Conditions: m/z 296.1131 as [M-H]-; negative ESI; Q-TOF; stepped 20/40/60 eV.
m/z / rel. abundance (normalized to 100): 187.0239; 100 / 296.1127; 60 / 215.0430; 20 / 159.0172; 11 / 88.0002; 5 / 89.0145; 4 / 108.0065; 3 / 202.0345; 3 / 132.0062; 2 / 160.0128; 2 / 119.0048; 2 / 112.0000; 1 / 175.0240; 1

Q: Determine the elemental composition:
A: C13H14F3N5
Q: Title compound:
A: N-[(cyclohex-3-en-1-yl)methyl]-3-(trifluoromethyl)-[1,2,4]triazolo[4,3-b]pyridazin-6-amine
Q: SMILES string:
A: C1=CCCC(CNc2ccc3nnc(C(F)(F)F)n3n2)C1
